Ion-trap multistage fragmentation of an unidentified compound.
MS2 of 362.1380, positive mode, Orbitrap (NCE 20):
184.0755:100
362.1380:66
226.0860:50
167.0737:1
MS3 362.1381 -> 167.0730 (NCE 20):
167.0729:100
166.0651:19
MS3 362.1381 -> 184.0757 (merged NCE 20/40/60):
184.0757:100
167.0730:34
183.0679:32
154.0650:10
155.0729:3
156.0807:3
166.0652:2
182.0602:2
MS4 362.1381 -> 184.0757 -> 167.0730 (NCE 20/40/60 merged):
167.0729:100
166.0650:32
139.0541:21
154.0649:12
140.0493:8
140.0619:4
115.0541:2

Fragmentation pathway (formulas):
C22H20NO4+ -(C10H11O4)-> C12H9N+
C22H20NO4+ -(C10H10O3)-> C12H10NO+ -(HO)-> C12H9N+
What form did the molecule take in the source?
[M+H]+
Write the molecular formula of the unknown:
C22H19NO4
Compound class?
Benzenoids > Benzene and substituted derivatives > Diphenylmethanes
Which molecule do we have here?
bisacodyl
Q: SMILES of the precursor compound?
CC(=O)Oc1ccc(C(c2ccc(OC(C)=O)cc2)c2ccccn2)cc1
